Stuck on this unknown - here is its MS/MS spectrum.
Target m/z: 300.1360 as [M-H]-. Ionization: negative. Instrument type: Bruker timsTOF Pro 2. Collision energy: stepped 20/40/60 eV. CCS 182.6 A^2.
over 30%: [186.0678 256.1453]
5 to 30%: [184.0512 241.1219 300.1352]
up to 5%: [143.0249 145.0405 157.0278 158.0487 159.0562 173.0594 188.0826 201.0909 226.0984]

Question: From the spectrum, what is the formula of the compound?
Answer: C16H19N3O3
Question: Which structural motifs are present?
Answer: carboxylic acid, methoxy, aniline nitrogen, benzene ring, pyrrolidine
Question: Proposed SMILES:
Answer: COc1ccc2nc(N3CC(C)C(C(=O)O)C3)c(C)nc2c1
